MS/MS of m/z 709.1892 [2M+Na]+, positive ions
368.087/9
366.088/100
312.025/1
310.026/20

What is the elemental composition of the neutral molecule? C17H17N3O3S. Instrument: Bruker timsTOF Pro 2. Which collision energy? 20/40/60 eV combined. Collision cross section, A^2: 248.7.
